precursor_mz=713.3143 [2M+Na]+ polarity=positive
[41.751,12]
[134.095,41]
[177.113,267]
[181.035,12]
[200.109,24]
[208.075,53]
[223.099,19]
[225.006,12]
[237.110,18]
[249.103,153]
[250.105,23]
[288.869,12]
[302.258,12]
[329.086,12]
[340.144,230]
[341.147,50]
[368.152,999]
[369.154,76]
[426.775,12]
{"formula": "C17H23N5OS", "fragments": "368.152 C17H23N5NaOS+, 134.095 C7H13NNa+", "smiles": "c1ccc(-n2nnnc2CSCC(=O)NC2CCC(C)CC2)cc1", "instrument": "Bruker timsTOF Pro 2", "collision_energy": "60 eV", "ccs": "276.0"}
